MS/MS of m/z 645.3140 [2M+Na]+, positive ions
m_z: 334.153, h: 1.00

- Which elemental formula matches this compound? C18H21N3O2
- Composition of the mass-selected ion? C36H42N6NaO4+
- Fragment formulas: 334.153 C18H21N3NaO2+
- Instrument: Bruker timsTOF Pro 2
- Energy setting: 40 eV
- Collision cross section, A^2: 248.7
